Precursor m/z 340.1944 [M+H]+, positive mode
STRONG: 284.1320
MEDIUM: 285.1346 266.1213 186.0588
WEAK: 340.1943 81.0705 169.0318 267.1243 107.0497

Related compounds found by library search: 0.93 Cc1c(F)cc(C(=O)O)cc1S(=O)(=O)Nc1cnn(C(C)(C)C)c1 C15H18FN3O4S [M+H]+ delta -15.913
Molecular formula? C18H29NO3S
What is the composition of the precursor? C18H30NO3S+
Top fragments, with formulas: 284.1320 C14H22NO3S+; 266.1213 C14H20NO2S+; 186.0588 C8H12NO2S+; 81.0705 C6H9+
Characteristic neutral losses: C4H8 (butene) to 284.1320
Suggested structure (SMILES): CC(C)(C)OC1CC(NCc2ccc(S(C)(=O)=O)cc2)C1(C)C
Which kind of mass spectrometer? Bruker timsTOF Pro 2
CE: 20 eV
Collision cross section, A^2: 189.7
